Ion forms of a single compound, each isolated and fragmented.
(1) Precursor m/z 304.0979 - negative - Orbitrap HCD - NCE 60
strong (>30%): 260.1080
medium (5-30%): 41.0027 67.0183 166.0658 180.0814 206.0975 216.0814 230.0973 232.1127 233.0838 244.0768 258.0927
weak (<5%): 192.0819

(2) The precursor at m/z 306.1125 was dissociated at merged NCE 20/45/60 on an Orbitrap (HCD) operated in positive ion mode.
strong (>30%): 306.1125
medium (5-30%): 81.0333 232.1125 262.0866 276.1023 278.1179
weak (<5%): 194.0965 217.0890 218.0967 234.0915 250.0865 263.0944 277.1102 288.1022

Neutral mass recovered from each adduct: 305.1052 from 304.0979 as [M-H]-; 305.1052 from 306.1125 as [M+H]+.
1. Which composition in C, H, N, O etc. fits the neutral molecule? C19H15NO3
2. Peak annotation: from the [M-H]- precursor, 260.1080 C18H14NO-, 244.0768 C17H10NO-, 230.0973 C17H12N-, 216.0814 C16H10N-, 206.0975 C15H12N-
3. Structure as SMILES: O=C(O)c1c2c(nc3ccccc13)C(=Cc1ccco1)CCC2
